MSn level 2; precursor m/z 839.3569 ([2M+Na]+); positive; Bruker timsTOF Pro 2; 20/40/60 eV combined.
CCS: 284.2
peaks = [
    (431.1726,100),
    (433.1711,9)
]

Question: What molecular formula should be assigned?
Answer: C19H28N4O4S
